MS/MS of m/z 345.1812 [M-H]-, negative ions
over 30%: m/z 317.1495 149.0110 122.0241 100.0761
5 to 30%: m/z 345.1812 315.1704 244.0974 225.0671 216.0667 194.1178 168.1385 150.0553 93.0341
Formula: C19H26N2O4
Smiles: CC(C)(C)C(=O)N1CCC(C(=O)Nc2ccc3c(c2)OCCO3)CC1
Instrument: Orbitrap ID-X
Collision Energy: 45% (normalized)
